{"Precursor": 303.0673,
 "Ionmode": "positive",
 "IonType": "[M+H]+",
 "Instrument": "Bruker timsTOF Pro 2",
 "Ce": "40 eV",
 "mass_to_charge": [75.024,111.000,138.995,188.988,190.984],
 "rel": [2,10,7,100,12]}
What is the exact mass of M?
302.0589
Which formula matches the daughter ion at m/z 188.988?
C8H7Cl2O+
Determine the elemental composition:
C13H16Cl2N2O2
Annotated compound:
1-[(2,5-dichloro-4-methoxyphenyl)methyl]pyrrolidine-3-carboxamide
Enter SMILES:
COc1cc(Cl)c(CN2CCC(C(N)=O)C2)cc1Cl
